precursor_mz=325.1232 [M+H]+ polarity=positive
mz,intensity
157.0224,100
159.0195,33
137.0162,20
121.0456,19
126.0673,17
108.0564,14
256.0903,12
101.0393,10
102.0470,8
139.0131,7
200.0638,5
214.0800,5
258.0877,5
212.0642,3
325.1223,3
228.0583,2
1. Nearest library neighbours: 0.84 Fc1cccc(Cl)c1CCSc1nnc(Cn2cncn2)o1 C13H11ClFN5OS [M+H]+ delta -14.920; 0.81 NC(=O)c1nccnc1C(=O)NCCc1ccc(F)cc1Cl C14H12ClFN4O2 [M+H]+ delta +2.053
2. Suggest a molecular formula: C15H18ClFN4O
3. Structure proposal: Fc1cccc(Cl)c1CCN1CCOC(Cn2cncn2)C1
4. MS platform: Bruker timsTOF Pro 2
5. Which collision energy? 40 eV
6. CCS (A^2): 169.2
